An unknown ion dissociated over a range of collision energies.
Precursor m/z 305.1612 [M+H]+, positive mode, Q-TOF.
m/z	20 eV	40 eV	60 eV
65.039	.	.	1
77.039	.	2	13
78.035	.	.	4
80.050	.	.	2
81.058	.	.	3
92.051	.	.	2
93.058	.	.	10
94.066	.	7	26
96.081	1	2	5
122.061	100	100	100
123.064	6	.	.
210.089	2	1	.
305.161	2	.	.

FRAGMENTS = 122.061 C7H8NO+; 94.066 C6H8N+; 93.058 C6H7N+; 77.039 C6H5+
FORMULA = C15H20N4O3
SMILES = C1COCC(c2nnc(CNC(=O)c3c(C)ccn3C)o2)C1
